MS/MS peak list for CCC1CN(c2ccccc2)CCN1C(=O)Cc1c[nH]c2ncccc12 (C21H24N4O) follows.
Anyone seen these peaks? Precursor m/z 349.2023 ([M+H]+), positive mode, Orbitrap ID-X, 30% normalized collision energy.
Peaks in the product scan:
mzs = [131.060,148.112,159.055,161.071,189.139,191.154,202.097,349.202]
intensities = [62,4,6,6,7,100,5,16]
assignment = ["C8H7N2+","C10H14N+","C9H7N2O+","C9H9N2O+","C12H17N2+","C12H19N2+","C11H12N3O+","C21H25N4O+"]
